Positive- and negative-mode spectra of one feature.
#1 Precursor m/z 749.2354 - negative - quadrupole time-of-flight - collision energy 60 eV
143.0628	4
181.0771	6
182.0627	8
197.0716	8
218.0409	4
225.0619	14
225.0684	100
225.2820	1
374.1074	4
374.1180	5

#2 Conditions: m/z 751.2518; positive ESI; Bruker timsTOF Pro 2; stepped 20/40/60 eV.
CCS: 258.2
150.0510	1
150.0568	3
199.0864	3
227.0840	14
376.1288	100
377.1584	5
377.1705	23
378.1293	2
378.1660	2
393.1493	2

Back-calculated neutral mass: 375.1213 from 749.2354 as [2M-H]-, 375.1223 from 751.2518 as [2M+H]+.
Based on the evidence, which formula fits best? C21H17N3O4. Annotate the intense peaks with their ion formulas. from the [2M-H]- precursor, 225.0684 C13H9N2O2-, 197.0716 C12H9N2O-, 182.0627 C12H8NO-, 181.0771 C12H9N2-, 143.0628 C9H7N2-. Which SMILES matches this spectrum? O=C(Nc1cccc2cnccc12)C1CC(=O)N(c2ccc3c(c2)OCO3)C1. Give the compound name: 1-(1,3-dioxaindan-5-yl)-N-(isoquinolin-5-yl)-5-oxopyrrolidine-3-carboxamide.
